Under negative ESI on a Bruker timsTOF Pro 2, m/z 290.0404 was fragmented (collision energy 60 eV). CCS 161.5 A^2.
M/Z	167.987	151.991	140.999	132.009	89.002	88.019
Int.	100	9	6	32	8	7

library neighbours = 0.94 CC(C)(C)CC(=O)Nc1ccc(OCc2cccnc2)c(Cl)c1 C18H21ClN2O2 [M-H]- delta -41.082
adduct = [M-H]-
formula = C12H12ClF2NO3
fragments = 151.991 C7H3ClNO-, 132.009 C7H2NO2-, 89.002 C6HO-, 88.019 C6H2N-
smiles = O=C(Nc1ccc(OC(F)F)c(Cl)c1)C1CCCO1
